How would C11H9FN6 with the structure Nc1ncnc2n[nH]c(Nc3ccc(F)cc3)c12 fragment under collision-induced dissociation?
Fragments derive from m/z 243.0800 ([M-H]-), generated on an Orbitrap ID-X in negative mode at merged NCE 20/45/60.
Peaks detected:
- +++ > 30 %: 243.0790	216.0684
- ++ 5–30 %: 135.0360	110.0408	50.0032
- + ≤ 5 %: 94.0407	161.0517	186.0467	121.0390	162.0469	213.0575	65.0141
